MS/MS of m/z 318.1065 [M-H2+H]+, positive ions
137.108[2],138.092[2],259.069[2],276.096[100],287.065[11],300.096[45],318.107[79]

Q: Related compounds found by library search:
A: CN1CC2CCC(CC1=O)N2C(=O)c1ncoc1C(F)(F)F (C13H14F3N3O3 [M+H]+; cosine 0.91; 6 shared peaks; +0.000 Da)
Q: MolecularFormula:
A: C16H18FN3OS
Q: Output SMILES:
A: CC1C(=O)NCCCN1Cc1csc(-c2ccc(F)cc2)n1
Q: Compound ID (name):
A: 4-{[2-(4-fluorophenyl)-1,3-thiazol-4-yl]methyl}-3-methyl-1,4-diazepan-2-one
Q: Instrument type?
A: Bruker timsTOF Pro 2
Q: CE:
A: 20 eV
Q: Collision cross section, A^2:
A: 161.0
